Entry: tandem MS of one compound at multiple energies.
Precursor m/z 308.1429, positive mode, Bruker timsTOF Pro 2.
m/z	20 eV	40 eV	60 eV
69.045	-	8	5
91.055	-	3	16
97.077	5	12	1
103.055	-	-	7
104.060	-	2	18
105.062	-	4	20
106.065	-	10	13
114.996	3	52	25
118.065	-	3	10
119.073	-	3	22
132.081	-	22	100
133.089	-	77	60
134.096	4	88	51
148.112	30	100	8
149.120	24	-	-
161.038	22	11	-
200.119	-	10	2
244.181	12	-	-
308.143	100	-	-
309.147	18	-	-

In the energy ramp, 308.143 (C15H22N3O2S+) starts as the base peak and 132.081 (C9H10N+) ends as it.
ADDUCT	[M+H]+
FRAGMENTS	149.120 C10H15N+, 148.112 C10H14N+, 134.096 C9H12N+, 133.089 C9H11N+, 132.081 C9H10N+, 114.996 C3H3N2OS+, 106.065 C7H8N+, 97.077 C5H9N2+
FORMULA	C15H21N3O2S
SMILES	CCn1nccc1S(=O)(=O)N(C)c1ccc(C(C)C)cc1
NAME	1-ethyl-N-methyl-N-[4-(propan-2-yl)phenyl]-1H-pyrazole-5-sulfonamide
